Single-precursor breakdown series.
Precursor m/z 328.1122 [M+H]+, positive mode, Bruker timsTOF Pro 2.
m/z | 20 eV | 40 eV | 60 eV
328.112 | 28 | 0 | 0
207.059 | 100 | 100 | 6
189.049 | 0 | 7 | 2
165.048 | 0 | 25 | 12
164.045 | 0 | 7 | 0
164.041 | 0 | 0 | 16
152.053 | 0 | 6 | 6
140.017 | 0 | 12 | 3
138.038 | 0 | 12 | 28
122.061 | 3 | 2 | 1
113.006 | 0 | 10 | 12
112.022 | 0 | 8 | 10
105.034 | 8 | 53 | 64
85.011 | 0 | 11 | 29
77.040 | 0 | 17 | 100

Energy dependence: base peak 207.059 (C10H11N2OS+) at low CE -> 77.040 (C6H5+) at high CE.
{"fragments": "207.059 C10H11N2OS+; 165.048 C8H9N2S+; 164.041 C8H8N2S+; 105.034 C7H5O+; 77.040 C6H5+", "formula": "C17H17N3O2S", "smiles": "Cc1oncc1-c1csc(C(C)CNC(=O)c2ccccc2)n1"}
